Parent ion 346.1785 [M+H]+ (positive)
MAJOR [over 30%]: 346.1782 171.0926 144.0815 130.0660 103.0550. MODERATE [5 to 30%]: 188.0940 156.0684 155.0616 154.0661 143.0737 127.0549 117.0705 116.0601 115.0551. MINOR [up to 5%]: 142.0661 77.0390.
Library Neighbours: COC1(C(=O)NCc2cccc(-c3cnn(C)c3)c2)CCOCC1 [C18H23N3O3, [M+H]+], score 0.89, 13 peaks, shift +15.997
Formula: C19H19N7
Smiles: N(Cc1ccccc1-c1cnn(C)c1)c1ncnc2c1ncn2C1CC1
Instrument: Bruker timsTOF Pro 2
Collision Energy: stepped 20/40/60 eV
Ccs: 182.4
